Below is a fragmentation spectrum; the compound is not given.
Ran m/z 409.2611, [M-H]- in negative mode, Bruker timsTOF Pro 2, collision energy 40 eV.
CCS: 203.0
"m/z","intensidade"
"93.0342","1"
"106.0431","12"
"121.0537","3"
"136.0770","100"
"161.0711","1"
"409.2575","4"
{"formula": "C24H34N4O2", "name": "3-[(3-hydroxyphenyl)methyl]-3-methyl-1-{2-[methyl(1-methylpiperidin-4-yl)amino]-1-phenylethyl}urea", "smiles": "CN1CCC(N(C)CC(NC(=O)N(C)Cc2cccc(O)c2)c2ccccc2)CC1"}
